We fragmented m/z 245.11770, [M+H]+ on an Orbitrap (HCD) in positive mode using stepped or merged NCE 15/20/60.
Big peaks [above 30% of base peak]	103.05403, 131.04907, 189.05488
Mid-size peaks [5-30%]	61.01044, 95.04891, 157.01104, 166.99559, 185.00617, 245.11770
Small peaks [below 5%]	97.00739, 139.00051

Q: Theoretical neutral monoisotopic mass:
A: 244.1099
Q: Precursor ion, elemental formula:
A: C15H17O3+
Q: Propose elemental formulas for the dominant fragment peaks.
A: 189.05488 C11H9O3+, 131.04907 C9H7O+, 103.05403 C8H7+, 97.00739 C8H+
Q: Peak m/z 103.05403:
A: C8H7+
Q: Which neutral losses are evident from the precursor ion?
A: C4H8 (butene) to 189.05488
Q: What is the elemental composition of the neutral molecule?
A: C15H16O3
Q: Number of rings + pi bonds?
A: 8
Q: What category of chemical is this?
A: Phenylpropanoids and polyketides > Coumarins and derivatives
Q: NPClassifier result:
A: Shikimates and Phenylpropanoids > Coumarins > Simple coumarins
Q: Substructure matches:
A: methoxy; benzene ring; prenyl
Q: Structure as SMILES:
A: COc1ccc2ccc(=O)oc2c1CC=C(C)C
Q: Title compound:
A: Osthole
